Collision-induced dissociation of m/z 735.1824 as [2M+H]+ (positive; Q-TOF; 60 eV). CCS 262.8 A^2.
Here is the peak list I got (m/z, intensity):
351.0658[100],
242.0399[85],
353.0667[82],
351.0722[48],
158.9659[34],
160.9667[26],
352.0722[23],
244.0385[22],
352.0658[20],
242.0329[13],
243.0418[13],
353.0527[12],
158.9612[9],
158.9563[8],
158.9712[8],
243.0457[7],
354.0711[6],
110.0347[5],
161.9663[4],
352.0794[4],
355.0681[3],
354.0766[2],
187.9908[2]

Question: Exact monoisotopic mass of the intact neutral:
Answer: 367.0870
Question: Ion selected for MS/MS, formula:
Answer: C30H37Cl2N10O4S2+
Question: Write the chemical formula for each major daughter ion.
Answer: 158.9659 C6H4ClOS+; 110.0347 C4H4N3O+
Question: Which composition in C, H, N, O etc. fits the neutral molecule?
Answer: C15H18ClN5O2S
Question: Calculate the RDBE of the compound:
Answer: 9
Question: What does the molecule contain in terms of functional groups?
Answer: amide, piperidine, thiophene, imidazole, aryl chloride
Question: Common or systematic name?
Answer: 5-amino-1-[1-(3-chloro-4-methylthiophene-2-carbonyl)piperidin-4-yl]-1H-imidazole-4-carboxamide
Question: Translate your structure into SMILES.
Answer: Cc1csc(C(=O)N2CCC(n3cnc(C(N)=O)c3N)CC2)c1Cl
